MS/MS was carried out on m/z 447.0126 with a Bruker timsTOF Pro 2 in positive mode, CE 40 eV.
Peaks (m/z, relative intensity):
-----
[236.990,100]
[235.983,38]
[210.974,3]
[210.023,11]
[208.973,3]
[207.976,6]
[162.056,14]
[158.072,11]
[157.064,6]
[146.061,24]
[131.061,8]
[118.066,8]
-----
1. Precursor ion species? [M+H]+
2. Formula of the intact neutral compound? C18H15BrN4O3S
3. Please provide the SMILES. O=C1CCc2cc(S(=O)(=O)Nc3c(Br)cnn3-c3ccccc3)ccc2N1
4. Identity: N-(4-bromo-1-phenyl-1H-pyrazol-5-yl)-2-oxo-1,2,3,4-tetrahydroquinoline-6-sulfonamide
